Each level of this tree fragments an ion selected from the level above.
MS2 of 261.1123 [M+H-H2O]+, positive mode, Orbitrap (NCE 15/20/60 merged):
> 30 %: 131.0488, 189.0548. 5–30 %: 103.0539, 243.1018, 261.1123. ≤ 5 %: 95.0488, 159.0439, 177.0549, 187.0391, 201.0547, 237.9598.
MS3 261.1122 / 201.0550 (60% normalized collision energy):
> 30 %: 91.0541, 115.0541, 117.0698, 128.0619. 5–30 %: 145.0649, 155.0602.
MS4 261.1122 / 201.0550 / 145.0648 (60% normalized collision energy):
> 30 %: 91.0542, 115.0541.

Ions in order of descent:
C15H17O4+, minus C3H8O gives C12H9O3+, minus C2O2 gives C10H9O+
- Molecular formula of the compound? C15H18O5
- Which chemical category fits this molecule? Phenylpropanoids and polyketides / Coumarins and derivatives
- Give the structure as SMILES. COc1ccc2ccc(=O)oc2c1CC(O)C(C)(C)O
- Compound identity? Meranzin
- Family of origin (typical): Rutaceae
